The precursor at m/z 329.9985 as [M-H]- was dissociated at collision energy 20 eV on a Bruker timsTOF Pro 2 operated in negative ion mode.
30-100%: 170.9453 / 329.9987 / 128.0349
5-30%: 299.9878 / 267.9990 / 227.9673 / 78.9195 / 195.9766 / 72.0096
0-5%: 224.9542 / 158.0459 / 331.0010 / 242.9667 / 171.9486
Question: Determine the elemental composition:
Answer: C12H14BrNO5
Question: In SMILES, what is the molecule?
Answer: c1(OC(C)C(=O)NC(CO)C(=O)O)ccccc1Br
Question: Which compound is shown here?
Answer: 2-[2-(2-bromophenoxy)propanamido]-3-hydroxypropanoic acid
